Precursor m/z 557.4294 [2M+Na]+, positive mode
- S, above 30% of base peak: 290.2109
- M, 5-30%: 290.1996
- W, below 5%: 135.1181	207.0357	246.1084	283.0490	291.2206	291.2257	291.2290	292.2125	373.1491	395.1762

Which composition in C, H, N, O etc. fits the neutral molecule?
C16H29NO2
Molecular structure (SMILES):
CC1CC(C)(C)CCC1NC(=O)CC1CCOCC1
Which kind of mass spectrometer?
Bruker timsTOF Pro 2
Collision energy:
60 eV
Collision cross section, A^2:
251.7
